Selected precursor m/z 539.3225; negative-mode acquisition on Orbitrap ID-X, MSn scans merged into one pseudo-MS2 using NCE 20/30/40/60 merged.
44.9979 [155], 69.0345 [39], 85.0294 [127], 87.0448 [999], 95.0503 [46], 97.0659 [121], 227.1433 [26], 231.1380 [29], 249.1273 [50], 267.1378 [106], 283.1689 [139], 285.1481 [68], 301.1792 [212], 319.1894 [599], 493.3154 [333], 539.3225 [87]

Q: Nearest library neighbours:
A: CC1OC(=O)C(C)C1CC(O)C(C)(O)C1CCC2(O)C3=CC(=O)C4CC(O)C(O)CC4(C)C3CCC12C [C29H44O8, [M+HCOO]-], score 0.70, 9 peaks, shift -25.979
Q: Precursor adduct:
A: [M+HCOO]-
Q: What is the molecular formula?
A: C28H46O7
Q: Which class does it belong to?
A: Bile acids, alcohols and derivatives
Q: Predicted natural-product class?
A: Terpenoids / Steroids
Q: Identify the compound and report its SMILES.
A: CC(C)C(C)(O)CC(O)C(C)(O)C1CCC2(O)C3=CC(=O)C4CC(O)C(O)CC4(C)C3CCC12C
Q: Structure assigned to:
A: Panuosterone
Q: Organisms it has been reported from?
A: Tapinella panuoides
